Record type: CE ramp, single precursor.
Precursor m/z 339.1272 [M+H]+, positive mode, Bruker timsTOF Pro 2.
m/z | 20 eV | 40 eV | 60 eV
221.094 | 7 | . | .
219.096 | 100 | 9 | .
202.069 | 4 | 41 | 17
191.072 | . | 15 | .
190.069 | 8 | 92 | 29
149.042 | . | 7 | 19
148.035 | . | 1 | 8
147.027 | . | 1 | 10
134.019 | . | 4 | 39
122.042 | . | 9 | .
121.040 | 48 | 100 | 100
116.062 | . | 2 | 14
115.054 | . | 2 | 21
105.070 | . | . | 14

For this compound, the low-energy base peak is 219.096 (C12H15N2S+) and the high-energy base peak is 121.040 (C6H5N2O+).
fragments: 219.096 C12H15N2S+, 202.069 C12H12NS+, 190.069 C11H12NS+, 121.040 C6H5N2O+
formula: C18H18N4OS
smiles: Cc1sc(CCNC(=O)Nc2cccnc2)nc1-c1ccccc1
name: 3-[2-(5-methyl-4-phenyl-1,3-thiazol-2-yl)ethyl]-1-(pyridin-3-yl)urea
